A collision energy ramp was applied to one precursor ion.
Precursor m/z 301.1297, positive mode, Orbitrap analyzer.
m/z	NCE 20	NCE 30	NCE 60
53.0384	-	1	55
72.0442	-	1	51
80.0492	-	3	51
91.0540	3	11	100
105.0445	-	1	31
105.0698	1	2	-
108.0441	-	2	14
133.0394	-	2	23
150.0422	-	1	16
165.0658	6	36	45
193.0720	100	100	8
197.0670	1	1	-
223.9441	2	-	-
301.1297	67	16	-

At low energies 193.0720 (C8H9N4O2+) dominates the spectrum; 91.0540 (C7H7+) does so at high energies.
Question: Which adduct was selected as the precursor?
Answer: [M+H]+
Question: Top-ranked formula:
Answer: C15H16N4O3
Question: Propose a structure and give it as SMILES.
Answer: COc1nc(OC)c2c(COCc3ccccc3)[nH]nc2n1
